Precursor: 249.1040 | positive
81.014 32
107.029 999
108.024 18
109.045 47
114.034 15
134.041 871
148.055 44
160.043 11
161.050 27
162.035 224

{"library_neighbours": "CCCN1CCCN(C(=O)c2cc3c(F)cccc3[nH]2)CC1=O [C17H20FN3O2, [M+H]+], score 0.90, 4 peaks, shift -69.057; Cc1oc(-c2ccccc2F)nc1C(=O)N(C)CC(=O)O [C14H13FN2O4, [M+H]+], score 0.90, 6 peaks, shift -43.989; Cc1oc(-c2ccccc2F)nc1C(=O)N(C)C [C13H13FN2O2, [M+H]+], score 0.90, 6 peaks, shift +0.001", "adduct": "[M+H]+", "formula": "C13H13FN2O2", "fragments": "162.035 C9H5FNO+, 134.041 C8H5FN+, 109.045 C7H6F+", "diagnostic_ions": "109.045 = fluorobenzyl", "smiles": "O=C(NC1CCOC1)c1c[nH]c2cc(F)ccc12", "instrument": "Bruker timsTOF Pro 2", "collision_energy": "60 eV", "ccs": "152.4"}
